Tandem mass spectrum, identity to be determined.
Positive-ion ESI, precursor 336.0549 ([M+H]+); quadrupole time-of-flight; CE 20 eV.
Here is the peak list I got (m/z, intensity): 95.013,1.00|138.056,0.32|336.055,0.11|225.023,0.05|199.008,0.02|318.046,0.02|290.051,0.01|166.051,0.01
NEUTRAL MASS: 335.0473
PRECURSOR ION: C15H12ClFN3O3+
FRAGMENTS: 225.023 C10H7ClFN2O+; 95.013 C5H3O2+
FORMULA: C15H11ClFN3O3
RDBE: 11
GROUPS: amide, benzene ring, furan, aryl fluoride, aryl chloride
SMILES: CC(NC(=O)c1ccoc1)c1nc(-c2cccc(Cl)c2F)no1
